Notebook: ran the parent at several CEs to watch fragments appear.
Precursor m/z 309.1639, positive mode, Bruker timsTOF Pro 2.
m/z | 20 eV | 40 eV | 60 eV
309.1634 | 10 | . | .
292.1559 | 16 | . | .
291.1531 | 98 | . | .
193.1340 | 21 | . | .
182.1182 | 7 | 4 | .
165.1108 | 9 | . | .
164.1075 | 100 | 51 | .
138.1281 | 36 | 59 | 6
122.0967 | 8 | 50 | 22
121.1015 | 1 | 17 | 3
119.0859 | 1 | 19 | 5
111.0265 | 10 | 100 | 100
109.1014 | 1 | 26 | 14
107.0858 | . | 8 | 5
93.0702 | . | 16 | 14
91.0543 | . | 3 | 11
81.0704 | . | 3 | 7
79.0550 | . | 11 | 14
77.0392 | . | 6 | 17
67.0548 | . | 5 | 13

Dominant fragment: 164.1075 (C10H14NO+) at low energy, 111.0265 (C6H7S+) at high energy.
Q: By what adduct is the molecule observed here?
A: [M+H]+
Q: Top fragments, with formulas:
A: 291.1531 C16H23N2OS+; 193.1340 C11H17N2O+; 164.1075 C10H14NO+; 138.1281 C9H16N+; 122.0967 C8H12N+; 121.1015 C9H13+; 119.0859 C9H11+; 111.0265 C6H7S+
Q: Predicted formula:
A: C16H24N2O2S
Q: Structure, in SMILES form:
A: Cc1cscc1CNC(=O)N1CCC2(O)CCCCC2C1
